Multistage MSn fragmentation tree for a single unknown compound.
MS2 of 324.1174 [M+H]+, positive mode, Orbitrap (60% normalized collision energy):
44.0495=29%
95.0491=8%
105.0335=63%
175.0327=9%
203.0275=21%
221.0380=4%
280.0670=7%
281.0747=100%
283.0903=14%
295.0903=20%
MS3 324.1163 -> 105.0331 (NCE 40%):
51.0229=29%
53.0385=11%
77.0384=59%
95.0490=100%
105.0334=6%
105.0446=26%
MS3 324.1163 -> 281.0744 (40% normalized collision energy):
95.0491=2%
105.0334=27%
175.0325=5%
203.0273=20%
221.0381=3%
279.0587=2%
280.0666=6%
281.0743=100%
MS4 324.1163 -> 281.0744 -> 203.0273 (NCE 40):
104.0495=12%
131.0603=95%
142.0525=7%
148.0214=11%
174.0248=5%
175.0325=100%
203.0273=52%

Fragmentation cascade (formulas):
C18H18N3OS+ -(C11H13N3S)-> C7H5O+
C18H18N3OS+ -(C2H5N)-> C16H13N2OS+ -(C6H6)-> C10H7N2OS+
1. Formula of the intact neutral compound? C18H17N3OS
2. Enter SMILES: CN1CCc2nc(SCC(=O)c3ccccc3)c(C#N)cc2C1
